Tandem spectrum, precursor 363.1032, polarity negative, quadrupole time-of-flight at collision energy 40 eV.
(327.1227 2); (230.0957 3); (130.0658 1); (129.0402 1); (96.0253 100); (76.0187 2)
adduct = [M+Cl]-
formula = C17H17FN4O2
fragments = 96.0253 C5H3FN-
rdbe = 11
name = 3-fluoro-N-{[(2R,3S)-1-methyl-5-oxo-2-(pyridin-3-yl)pyrrolidin-3-yl]methyl}pyridine-4-carboxamide
smiles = CN1C(=O)CC(CNC(=O)c2ccncc2F)C1c1cccnc1
